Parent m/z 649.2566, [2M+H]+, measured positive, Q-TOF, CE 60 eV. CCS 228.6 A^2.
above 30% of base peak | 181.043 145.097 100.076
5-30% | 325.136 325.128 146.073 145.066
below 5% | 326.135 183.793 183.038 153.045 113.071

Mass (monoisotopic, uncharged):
324.1241
Molecular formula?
C16H21ClN2O3
Can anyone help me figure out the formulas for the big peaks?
181.043 C10H10ClO+; 145.097 C6H13N2O2+; 145.066 C10H9O+; 113.071 C5H9N2O+; 100.076 C5H10NO+
Notes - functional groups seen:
amide, methoxy, secondary amine, benzene ring, pyrrolidine, aryl chloride
Structural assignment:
COC1CNC(C(=O)NC2CCCOc3c(Cl)cccc32)C1
